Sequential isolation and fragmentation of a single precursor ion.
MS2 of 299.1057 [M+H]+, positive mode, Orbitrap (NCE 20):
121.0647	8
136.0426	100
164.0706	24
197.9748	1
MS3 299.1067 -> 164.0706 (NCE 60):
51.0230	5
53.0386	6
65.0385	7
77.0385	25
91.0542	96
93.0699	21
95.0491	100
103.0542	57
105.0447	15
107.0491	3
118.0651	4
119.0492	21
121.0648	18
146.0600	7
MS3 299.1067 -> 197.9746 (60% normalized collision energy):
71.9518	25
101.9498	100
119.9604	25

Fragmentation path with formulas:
C13H19N2O4S+ -(C4H9NO2S)-> C9H10NO2+
Q: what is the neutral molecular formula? C13H18N2O4S
Give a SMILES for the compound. O=C(NCCc1ccc(O)cc1)NC1CCS(=O)(=O)C1
